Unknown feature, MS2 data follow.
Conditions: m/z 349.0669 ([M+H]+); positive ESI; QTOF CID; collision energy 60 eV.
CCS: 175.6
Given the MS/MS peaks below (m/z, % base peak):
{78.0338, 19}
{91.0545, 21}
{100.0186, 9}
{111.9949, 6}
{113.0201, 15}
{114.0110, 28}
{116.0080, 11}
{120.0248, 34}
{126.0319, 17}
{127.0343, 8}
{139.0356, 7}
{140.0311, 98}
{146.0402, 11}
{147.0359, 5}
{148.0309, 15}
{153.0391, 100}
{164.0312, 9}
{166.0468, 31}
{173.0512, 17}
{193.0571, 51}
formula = C16H11ClF2N4O
smiles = O=C(NCc1ccn(-c2c(F)cccc2F)n1)c1ccncc1Cl
